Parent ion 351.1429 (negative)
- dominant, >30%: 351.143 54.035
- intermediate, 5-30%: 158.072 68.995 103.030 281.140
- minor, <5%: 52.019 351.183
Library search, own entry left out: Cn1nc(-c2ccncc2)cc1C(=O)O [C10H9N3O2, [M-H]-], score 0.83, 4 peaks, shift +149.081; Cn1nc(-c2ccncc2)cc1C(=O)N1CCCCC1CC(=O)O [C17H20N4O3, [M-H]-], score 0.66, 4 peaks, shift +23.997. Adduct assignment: [M-H]-. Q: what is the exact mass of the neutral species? 352.1511. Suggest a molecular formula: C17H19F3N4O. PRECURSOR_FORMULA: C17H18F3N4O-. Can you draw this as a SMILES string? Cn1nc(-c2cccnc2)cc1C(=O)NC1(C(F)(F)F)CCCCC1. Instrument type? Orbitrap ID-X, MSn scans merged into one pseudo-MS2. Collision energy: NCE 20/40/45/60 merged.
